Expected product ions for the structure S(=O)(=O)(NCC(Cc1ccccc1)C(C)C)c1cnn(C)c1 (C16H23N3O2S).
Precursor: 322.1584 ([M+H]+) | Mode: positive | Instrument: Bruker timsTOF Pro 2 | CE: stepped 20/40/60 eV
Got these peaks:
m/z=91.055, I=100 / m/z=105.070, I=65 / m/z=145.007, I=27 / m/z=162.034, I=21 / m/z=322.159, I=10 / m/z=119.086, I=7 / m/z=103.055, I=4 / m/z=77.039, I=3 / m/z=79.055, I=3 / m/z=83.061, I=2
Ion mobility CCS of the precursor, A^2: 170.5
